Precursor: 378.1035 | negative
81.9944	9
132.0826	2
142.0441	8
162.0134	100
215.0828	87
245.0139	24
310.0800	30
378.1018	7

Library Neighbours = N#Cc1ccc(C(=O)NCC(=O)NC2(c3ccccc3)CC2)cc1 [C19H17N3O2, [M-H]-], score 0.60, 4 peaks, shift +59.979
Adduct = [M-H]-
Candidate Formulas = C17H11F2N9 (+0.6 ppm), C19H17N5O2S (+1.3 ppm), C10H26ClN5O4S2 (-1.8 ppm), C12H21ClF3N3O5 (-3.7 ppm), C15H19F2NO8 (+7.7 ppm); 125 CHNOPSFCl formulas within 10 ppm
Formula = C19H17N5O2S
Precursor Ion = C19H16N5O2S-
Fragments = 245.0139 C10H5N4O2S-, 215.0828 C12H11N2O2-, 162.0134 C7H4N3S-, 81.9944 C3NO2-
Smiles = O=C(NCC(=O)N1CCCc2ccccc21)c1cnc(-c2ncccn2)s1
Instrument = Bruker timsTOF Pro 2
Collision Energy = 20 eV
Ccs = 195.8
